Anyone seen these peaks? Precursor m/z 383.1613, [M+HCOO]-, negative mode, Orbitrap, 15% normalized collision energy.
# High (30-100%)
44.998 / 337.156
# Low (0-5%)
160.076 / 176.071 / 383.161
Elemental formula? C20H22N2O3
Notes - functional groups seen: amide, benzene ring
Predicted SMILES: CNC(=O)c1cccc(CCNC(=O)c2cccc3c2CCOC3)c1
Chemical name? N-{2-[3-(methylcarbamoyl)phenyl]ethyl}-3,4-dihydro-1H-2-benzopyran-5-carboxamide
